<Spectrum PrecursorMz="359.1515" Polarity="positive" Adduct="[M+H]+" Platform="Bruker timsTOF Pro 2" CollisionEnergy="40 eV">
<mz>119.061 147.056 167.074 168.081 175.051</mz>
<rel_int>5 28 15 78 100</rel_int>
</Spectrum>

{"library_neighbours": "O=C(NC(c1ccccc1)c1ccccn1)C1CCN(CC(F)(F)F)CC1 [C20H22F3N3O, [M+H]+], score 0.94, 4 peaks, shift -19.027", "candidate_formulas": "C21H18N4O2 (+3.5 ppm), C13H28ClN2O5P (+5.0 ppm), C18H22ClF3N2 (+5.2 ppm), C13H22N6O4S (+5.3 ppm), C16H19ClN8 (+5.9 ppm); 76 CHNOPSFCl formulas within 10 ppm", "formula": "C21H18N4O2", "smiles": "Cn1c(=O)[nH]c2cc(C(=O)NC(c3ccccc3)c3ccccn3)ccc21"}
